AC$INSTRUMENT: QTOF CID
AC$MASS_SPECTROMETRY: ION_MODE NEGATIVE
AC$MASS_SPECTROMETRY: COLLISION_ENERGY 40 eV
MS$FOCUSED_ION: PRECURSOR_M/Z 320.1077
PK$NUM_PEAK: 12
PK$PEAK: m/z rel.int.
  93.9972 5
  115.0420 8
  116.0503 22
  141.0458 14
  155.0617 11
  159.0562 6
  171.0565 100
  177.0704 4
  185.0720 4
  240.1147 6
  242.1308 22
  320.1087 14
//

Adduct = [M-H]-
Formula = C15H19N3O3S
Smiles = O=S(C)(=O)N1CCCC1CNC(=O)c1ccc2[nH]ccc2c1
Name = N-{[(2R)-1-methanesulfonylpyrrolidin-2-yl]methyl}-1H-indole-5-carboxamide
